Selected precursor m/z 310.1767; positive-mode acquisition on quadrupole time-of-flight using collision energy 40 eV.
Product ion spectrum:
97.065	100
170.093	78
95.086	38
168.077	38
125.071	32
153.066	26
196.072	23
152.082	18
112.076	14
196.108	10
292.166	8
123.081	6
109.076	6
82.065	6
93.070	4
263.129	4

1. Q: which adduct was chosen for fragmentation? [M+H]+
2. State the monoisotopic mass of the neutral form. 309.1689
3. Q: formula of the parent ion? C15H24N3O4+
4. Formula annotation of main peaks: 196.072 C8H10N3O3+, 170.093 C7H12N3O2+, 168.077 C7H10N3O2+, 153.066 C7H9N2O2+, 152.082 C7H10N3O+, 125.071 C6H9N2O+, 97.065 C6H9O+, 95.086 C7H11+
5. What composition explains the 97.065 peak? C6H9O+
6. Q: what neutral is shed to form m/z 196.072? C7H14O
7. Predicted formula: C15H23N3O4
8. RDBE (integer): 6
9. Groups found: amide, piperidine
10. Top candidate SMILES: CC1OC(C)C(C(=O)N2CCC(c3n[nH]c(=O)o3)CC2)C1C
